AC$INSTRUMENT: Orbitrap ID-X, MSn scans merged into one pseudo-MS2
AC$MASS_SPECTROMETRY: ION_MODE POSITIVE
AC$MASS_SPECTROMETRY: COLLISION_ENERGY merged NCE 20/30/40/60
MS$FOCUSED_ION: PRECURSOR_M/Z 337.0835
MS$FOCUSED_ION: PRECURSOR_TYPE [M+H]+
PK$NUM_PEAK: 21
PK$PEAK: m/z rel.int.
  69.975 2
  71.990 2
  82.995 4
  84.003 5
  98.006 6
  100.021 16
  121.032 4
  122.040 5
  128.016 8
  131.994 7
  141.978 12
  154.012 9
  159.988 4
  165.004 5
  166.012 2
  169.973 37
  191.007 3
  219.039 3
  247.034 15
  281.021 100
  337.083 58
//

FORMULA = C16H17FN2OS2
SMILES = CCC(C)Sc1nc2c(c(=O)n1-c1ccc(F)cc1)SCC2
